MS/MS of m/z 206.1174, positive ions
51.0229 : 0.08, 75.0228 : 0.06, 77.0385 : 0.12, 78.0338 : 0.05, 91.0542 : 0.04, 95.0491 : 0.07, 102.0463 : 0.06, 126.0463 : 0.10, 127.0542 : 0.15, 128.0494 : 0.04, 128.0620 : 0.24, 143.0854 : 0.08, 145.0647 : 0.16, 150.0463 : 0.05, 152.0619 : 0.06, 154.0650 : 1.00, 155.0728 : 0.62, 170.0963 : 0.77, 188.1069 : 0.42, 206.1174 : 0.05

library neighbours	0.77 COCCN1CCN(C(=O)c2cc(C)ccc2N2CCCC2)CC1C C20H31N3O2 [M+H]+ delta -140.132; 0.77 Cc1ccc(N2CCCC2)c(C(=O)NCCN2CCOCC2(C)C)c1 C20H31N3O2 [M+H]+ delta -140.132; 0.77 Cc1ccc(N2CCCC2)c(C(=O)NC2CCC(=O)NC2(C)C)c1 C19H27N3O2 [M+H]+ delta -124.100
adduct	[M+H]+
candidate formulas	C12H15NO2 (-0.8 ppm), C7H16ClN5 (+3.4 ppm), C5H15N7S (-4.1 ppm)
formula	C12H15NO2
fragments	170.0963 C12H12N+, 155.0728 C11H9N+, 154.0650 C11H8N+
neutral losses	H4O2 (two waters) to 170.0963
diagnostic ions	77.0385 = phenyl
smiles	Cc1ccc(N2CCCC2)c(C(=O)O)c1
instrument	Orbitrap ID-X, MSn scans merged into one pseudo-MS2
collision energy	stepped or merged NCE 20/30/40/60
